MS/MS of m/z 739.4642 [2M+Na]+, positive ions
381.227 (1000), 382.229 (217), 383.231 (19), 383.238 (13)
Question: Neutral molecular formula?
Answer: C20H30N4O2
Question: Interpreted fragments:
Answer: 381.227 C20H30N4NaO2+
Question: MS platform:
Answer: Bruker timsTOF Pro 2
Question: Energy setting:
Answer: 20 eV
Question: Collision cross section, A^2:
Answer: 264.7
